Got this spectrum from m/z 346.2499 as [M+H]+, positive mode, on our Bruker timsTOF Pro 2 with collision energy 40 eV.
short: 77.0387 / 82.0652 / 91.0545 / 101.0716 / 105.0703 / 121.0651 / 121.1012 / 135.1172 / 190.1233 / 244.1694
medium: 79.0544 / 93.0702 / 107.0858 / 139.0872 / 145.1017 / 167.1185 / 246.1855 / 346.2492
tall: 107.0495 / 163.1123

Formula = C20H31N3O2
Groups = tertiary amine; urea; benzene ring; piperidine
Smiles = CC(C)COc1cccc(CN2CCC(N3CCCNC3=O)CC2)c1
